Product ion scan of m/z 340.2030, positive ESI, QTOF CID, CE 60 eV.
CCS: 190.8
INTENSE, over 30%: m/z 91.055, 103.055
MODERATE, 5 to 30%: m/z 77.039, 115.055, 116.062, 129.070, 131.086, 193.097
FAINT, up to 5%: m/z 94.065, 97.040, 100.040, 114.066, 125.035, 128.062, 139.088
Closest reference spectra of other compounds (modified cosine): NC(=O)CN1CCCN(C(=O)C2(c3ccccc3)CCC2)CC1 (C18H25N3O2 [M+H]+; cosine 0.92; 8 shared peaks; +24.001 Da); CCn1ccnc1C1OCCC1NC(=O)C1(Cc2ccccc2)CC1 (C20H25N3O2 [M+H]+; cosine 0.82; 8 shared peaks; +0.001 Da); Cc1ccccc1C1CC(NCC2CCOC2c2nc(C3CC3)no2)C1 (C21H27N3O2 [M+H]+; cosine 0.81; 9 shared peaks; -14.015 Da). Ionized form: [M+H]+. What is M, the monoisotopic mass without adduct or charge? 339.1947. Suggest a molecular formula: C20H25N3O2. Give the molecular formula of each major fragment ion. 131.086 C10H11+; 129.070 C10H9+; 116.062 C9H8+; 103.055 C8H7+; 91.055 C7H7+. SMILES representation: O=C(CCc1nnc(C2CCCC2)o1)NC1(c2ccccc2)CCC1. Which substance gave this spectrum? 3-(5-cyclopentyl-1,3,4-oxadiazol-2-yl)-N-(1-phenylcyclobutyl)propanamide.
